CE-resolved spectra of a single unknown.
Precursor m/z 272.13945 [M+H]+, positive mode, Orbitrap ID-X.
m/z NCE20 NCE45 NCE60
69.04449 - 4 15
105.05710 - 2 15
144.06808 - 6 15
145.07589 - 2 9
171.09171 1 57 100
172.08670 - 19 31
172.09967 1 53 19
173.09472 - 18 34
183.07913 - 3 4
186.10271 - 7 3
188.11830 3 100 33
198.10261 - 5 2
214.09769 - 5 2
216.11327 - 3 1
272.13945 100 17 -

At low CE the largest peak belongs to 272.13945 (C15H18N3O2+); by high CE, 171.09171 (C11H11N2+) is largest.
- Which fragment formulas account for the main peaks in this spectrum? 188.11830 C11H14N3+; 173.09472 C10H11N3+; 172.09967 C11H12N2+; 172.08670 C10H10N3+; 171.09171 C11H11N2+; 144.06808 C9H8N2+; 69.04449 C3H5N2+
- Top-ranked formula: C15H17N3O2
- Inferred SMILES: CC(NC(=O)C1(O)CC1)c1ccc(-n2ccnc2)cc1
